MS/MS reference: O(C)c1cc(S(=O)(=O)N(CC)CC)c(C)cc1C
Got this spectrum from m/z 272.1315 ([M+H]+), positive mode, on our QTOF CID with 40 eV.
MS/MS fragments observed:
72.081,8 [C4H10N+]
77.039,22 [C6H5+]
79.055,31
91.055,44 [C7H7+]
103.055,37 [C8H7+]
105.071,47 [C8H9+]
120.058,26 [C8H8O+]
135.081,100 [C9H11O+]
Ion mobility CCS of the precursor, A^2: 157.0
